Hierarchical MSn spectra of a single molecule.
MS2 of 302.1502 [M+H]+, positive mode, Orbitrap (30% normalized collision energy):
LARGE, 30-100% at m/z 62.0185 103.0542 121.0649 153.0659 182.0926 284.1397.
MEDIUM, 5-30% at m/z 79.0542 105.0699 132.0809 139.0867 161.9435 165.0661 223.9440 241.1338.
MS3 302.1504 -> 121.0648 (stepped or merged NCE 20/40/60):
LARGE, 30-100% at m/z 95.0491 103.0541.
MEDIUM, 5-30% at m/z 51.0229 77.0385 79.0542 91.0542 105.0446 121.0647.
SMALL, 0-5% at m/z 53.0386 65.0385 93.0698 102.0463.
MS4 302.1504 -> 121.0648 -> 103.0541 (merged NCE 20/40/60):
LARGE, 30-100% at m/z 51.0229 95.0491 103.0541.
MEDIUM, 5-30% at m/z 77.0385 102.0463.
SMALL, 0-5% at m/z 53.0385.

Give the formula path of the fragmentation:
C16H20N3O3+ -(C8H11N3O2)-> C8H9O+ -(H2O)-> C8H7+
{"formula": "C16H19N3O3", "smiles": "O=c1cc(C2CCN(CC(O)c3ccccc3)C2)[nH]c(=O)[nH]1"}
